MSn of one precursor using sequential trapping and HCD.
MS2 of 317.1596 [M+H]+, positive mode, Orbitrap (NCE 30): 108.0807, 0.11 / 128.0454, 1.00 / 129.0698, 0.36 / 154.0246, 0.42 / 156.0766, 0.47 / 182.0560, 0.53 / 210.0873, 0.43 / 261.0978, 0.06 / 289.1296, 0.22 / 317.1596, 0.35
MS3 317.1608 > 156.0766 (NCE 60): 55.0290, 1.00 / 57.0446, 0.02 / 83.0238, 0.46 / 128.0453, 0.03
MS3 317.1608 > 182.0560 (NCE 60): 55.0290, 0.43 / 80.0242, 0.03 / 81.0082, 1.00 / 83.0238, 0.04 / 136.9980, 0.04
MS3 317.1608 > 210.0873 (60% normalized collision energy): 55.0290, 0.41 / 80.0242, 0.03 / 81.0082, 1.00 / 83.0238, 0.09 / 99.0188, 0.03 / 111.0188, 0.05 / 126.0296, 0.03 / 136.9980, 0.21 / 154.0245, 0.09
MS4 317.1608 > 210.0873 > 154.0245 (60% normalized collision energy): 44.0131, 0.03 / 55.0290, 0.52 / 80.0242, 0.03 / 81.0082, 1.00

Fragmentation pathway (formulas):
C16H21N4O3+ -(C10H11NO)-> C6H10N3O2+
C16H21N4O3+ -(C9H13N)-> C7H8N3O3+
C16H21N4O3+ -(C7H9N)-> C9H12N3O3+ -(C4H8)-> C5H4N3O3+
Formula: C16H20N4O3
Smiles: CCOc1ncc(NC(=O)Nc2ccccc2C)c(OCC)n1
